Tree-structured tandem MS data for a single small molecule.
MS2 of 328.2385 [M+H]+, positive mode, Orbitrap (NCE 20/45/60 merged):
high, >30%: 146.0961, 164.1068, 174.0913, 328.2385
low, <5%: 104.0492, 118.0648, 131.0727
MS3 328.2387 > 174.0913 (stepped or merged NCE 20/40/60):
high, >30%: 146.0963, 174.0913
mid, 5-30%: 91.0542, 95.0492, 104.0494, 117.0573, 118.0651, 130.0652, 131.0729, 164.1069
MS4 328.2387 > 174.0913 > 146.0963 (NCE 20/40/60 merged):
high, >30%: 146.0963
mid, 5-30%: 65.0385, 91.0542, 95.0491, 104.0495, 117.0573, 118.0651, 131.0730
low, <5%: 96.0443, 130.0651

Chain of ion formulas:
C20H30N3O+ -(C9H18N2)-> C11H12NO+ -(CO)-> C10H12N+
Question: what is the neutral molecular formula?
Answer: C20H29N3O
Question: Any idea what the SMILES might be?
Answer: O=C(c1cccc(N2CCCC2)c1)N1CCCC(C2CCNC2)C1
